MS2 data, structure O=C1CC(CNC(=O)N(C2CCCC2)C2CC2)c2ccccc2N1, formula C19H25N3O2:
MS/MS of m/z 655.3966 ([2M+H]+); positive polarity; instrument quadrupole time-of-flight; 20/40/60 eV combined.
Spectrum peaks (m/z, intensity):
Mass       INTENSITY
=====================
69.070     3.2
84.044     4.5
126.128    38.1
152.108    16.0
160.077    3.3
177.103    2.9
260.139    4.1
328.201    100.0
Collision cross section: 255.7
